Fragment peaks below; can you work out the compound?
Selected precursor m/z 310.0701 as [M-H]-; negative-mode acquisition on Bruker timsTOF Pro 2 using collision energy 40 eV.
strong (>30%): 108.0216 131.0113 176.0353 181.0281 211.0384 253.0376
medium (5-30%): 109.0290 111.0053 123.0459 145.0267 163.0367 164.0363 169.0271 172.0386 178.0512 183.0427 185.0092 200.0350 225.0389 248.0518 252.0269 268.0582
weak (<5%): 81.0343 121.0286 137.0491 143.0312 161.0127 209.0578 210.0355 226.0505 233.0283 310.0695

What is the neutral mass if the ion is [M-H]-? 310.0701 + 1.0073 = 311.0774 Da.
Elemental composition C15H12F3NO3 (+1.4 ppm, RDBE 9), picked from 60 formulas within 10 ppm.
Sub-formulas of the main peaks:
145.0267 C7H4F3-, loss of C8H7NO3
131.0113 C6H2F3-, loss of C9H9NO3
111.0053 C6HF2-, loss of C9H10FNO3
109.0290 C6H5O2-, loss of C9H6F3NO
108.0216 C6H4O2-, loss of C9H7F3NO
Likely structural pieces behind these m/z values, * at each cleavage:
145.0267 *Cc1cc(F)c(F)c(F)c1
131.0113 *c1cc(F)c(F)c(F)c1
109.0290 *c1cc(O)cc(O)c1
108.0216 *c1cc(O)cc(O)c1
Final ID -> CN(Cc1cc(F)c(F)c(F)c1)C(=O)c1cc(O)cc(O)c1 | C15H12F3NO3
